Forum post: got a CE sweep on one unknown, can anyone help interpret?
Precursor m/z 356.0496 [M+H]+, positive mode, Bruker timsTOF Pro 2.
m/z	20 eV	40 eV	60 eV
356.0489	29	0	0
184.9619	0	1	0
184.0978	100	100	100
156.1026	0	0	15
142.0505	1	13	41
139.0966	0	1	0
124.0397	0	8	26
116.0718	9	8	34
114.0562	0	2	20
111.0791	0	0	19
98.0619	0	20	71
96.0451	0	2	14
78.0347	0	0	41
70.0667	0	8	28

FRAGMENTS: 184.0978 C9H14NO3+, 156.1026 C8H14NO2+, 142.0505 C6H8NO3+, 124.0397 C6H6NO2+, 116.0718 C5H10NO2+, 114.0562 C5H8NO2+, 111.0791 C7H11O+, 98.0619 C5H8NO+
FORMULA: C15H18BrNO4
SMILES: c1cccc(Br)c1OCCCC(=O)N1CCC(C(=O)O)C1
